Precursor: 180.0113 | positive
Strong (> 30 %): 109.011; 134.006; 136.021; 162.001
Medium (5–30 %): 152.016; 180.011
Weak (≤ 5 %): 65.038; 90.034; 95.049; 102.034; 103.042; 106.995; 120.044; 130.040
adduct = [M+H]+
candidate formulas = C8H5NO2S (-0.4 ppm)
formula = C8H5NO2S
groups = carboxylic acid, benzene ring
smiles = O=C(O)c1cccc2cnsc12
instrument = Orbitrap ID-X
collision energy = NCE 45%
